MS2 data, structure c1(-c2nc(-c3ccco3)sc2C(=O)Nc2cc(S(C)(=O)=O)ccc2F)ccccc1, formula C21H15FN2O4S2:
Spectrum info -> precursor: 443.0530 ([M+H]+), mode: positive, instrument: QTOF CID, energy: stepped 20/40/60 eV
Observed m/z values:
strong (>30%): 133.011 254.028 443.053 [C21H16FN2O4S2+]
medium (5-30%): 91.054 135.019 200.053 [C12H10NS+] 226.033 [C13H8NOS+] 228.047 [C13H10NOS+] 256.026 364.067
weak (<5%): 89.039 161.006 [C6H6FO2S+] 167.073 182.061 188.019 [C7H7FNO2S+] 198.038 [C12H8NS+]
Ion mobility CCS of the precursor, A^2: 191.0
